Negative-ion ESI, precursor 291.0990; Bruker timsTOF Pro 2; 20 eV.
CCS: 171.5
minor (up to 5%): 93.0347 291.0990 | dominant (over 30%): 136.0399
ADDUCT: [M-H]-
NEUTRAL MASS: 292.1059
CANDIDATE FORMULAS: C14H16N2O5 (+1.2 ppm), C9H19F3N2O3S (-2.0 ppm), C10H20F3O4P (+3.9 ppm); 35 CHNOPSFCl formulas within 10 ppm
FORMULA: C14H16N2O5
PRECURSOR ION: C14H15N2O5-
SMILES: NC(=O)c1ccc(OCC(=O)N2CCCC2C(=O)O)cc1
NAME: 1-[2-(4-carbamoylphenoxy)acetyl]pyrrolidine-2-carboxylic acid
